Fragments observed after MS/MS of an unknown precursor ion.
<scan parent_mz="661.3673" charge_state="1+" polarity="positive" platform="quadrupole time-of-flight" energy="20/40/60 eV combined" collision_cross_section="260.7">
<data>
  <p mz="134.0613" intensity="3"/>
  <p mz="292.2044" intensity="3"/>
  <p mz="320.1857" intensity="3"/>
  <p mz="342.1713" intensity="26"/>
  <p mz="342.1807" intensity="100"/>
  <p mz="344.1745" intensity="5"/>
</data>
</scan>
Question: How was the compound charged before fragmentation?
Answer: [2M+Na]+
Question: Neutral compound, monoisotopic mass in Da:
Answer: 319.1896
Question: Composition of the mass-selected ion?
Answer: C34H50N6NaO6+
Question: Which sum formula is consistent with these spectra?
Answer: C17H25N3O3
Question: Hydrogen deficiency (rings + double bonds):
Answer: 7
Question: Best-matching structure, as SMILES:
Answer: Cc1nc(C(=O)N2CCNC(=O)C2CC2CCCCC2)c(C)o1
